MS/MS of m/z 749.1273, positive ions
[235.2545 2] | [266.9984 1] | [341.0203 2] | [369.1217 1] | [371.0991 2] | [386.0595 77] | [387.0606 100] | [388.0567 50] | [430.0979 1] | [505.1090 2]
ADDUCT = [2M+Na]+
FORMULA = C18H18ClNO3S
RDBE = 10
INSTRUMENT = Bruker timsTOF Pro 2
COLLISION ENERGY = 40 eV
CCS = 246.3
